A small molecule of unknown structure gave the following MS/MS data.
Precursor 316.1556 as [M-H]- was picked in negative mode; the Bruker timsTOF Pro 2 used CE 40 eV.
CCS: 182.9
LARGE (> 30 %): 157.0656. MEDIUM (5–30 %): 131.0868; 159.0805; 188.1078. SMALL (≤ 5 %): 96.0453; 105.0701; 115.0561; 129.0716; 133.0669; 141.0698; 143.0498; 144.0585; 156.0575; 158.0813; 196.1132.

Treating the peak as [M-H]- leaves a neutral of 316.1556 + 1.0073 = 317.1629 Da.
Of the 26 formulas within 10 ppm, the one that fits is C18H23NO4 (+0.5 ppm, RDBE 8).
Fragment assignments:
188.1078 C12H14NO-, loss of C6H8O3
159.0805 C11H11O-, loss of C7H11NO3
157.0656 C11H9O-, loss of C7H13NO3
156.0575 C11H8O-, loss of C7H14NO3
131.0868 C10H11-, loss of C8H11NO4
129.0716 C10H9-, loss of C8H13NO4
115.0561 C9H7-, loss of C9H15NO4
Q: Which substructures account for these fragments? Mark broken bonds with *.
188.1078 *CN(*)C(=O)C1CC1c1ccccc1C
159.0805 *C(=O)C1CC1c1ccccc1C
157.0656 *C(=O)C1CC1c1ccccc1C
131.0868 *C1CC1c1ccccc1C
Spectrum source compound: O1CCC(N(CC(=O)O)C(=O)C2CC2c2ccccc2C)CC1, C18H23NO4.
